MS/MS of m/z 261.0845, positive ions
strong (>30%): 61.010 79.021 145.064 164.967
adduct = [M+Na]+
candidate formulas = C11H14N2O4 (-0.3 ppm), C11H20ClFS (-2.3 ppm), C6H15ClN6O2 (+3.3 ppm); 4 CHNOPSFCl formulas within 5 ppm
formula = C11H14N2O4
class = Benzenoids > Benzene and substituted derivatives
smiles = COC(=O)Nc1ccc(C)c(NC(=O)OC)c1
name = Obtucarbamate A
instrument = Orbitrap ID-X
collision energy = NCE 60
